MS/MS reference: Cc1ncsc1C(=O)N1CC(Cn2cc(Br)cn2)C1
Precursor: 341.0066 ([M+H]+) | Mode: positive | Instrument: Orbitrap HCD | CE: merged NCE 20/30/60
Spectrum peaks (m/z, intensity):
{68.0493(0.021); 70.9949(0.021); 96.0443(0.056); 98.0058(0.041); 119.0604(0.031); 126.0008(0.297); 155.0272(0.035); 158.9552(0.267); 195.0588(0.053); 216.9973(0.130); 241.9925(1.000); 341.0067(0.316)}
